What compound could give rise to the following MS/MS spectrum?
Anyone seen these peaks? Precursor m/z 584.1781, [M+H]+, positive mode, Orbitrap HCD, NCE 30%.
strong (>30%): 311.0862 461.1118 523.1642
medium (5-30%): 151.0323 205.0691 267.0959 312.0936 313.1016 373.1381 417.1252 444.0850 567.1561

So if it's [M+H]+, the molecule itself is 584.1781 - 1.0073 = 583.1708 Da.
The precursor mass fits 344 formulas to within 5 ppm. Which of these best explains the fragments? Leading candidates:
C27H25F3N7O3P -0.1 ppm, 88%
C28H25ClF3N7O2 -0.4 ppm, 88%
C31H29N5O3S2 -0.6 ppm, 92%
Final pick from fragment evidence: C31H29N5O3S2, at -0.6 ppm, RDBE 20.
Product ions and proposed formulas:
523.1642 C30H27N4OS2+, loss of CH3NO2
461.1118 C24H21N4O2S2+, loss of C7H9NO
444.0850 C24H18N3O2S2+, loss of C7H12N2O
417.1252 C24H21N2O3S+, loss of C7H9N3S
373.1381 C23H21N2OS+, loss of C8H9N3O2S
267.0959 C16H15N2S+, loss of C15H15N3O3S
151.0323 C7H7N2S+, loss of C24H23N3O3S
Which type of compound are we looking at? Benzenoids / Tetralins
Output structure c1c(-c2nc(C(=O)O)c(CCCOc3ccc(CN)cc3)s2)ccc2c1C(=NNc1nc3ccccc3s1)CCC2, formula C31H29N5O3S2.
